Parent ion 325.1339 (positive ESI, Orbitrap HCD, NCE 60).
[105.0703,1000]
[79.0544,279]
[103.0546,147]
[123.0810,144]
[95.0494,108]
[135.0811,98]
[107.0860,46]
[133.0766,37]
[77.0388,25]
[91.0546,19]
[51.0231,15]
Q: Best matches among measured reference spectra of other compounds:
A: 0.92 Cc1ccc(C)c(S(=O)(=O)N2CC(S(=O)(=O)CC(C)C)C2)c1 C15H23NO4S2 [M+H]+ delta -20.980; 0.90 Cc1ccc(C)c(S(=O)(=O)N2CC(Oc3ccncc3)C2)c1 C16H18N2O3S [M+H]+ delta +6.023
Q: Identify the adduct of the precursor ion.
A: [M+H]+
Q: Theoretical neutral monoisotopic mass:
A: 324.1256
Q: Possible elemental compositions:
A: C14H20N4O3S (+3.1 ppm), C11H19ClF2N6O (-3.3 ppm), C12H17FN8S (-4.5 ppm), C10H20N4O8 (-4.6 ppm); 26 CHNOPSFCl formulas within 5 ppm
Q: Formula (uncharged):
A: C14H20N4O3S
Q: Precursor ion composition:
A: C14H21N4O3S+
Q: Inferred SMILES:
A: COc1ccc(C)cc1Cn1nnc(C(C)(C)S(C)(=O)=O)n1
